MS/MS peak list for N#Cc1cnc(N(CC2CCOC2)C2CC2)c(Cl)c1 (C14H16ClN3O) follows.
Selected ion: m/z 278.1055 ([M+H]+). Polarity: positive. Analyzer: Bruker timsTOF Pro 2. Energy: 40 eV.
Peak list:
Peak	Ion m/z	RelativeIntensity [%]
1	166.017	100
2	178.017	66
3	192.033	38
4	206.049	21
5	136.990	14
6	83.049	13
7	180.032	8
8	103.029	6
9	139.006	6
10	170.072	6
11	164.001	5
